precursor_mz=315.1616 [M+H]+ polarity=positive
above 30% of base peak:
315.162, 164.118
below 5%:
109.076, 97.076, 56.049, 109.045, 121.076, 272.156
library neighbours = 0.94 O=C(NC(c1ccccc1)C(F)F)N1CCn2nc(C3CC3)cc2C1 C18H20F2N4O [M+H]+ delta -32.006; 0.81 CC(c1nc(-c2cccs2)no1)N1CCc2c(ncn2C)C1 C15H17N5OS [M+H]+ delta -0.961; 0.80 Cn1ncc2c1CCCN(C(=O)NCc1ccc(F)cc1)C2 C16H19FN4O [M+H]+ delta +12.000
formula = C17H19FN4O
precursor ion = C17H20FN4O+
smiles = C1CC1c1cc2n(n1)CCN(C(=O)NCc1ccc(F)cc1)C2
instrument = Orbitrap ID-X
collision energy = NCE 20%
